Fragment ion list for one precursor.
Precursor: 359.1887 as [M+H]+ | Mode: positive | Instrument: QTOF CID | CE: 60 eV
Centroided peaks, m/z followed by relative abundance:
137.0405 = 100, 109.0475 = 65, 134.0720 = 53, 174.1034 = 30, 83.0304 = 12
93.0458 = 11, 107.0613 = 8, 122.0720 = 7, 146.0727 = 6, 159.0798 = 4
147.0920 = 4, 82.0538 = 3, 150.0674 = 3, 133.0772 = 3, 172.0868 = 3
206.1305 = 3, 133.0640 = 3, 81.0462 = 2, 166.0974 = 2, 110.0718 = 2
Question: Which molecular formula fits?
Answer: C19H23FN4O2
Question: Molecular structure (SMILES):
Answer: Cc1cccc(C(=O)NCC2CC(OC)CN2c2cc(C)ncn2)c1F
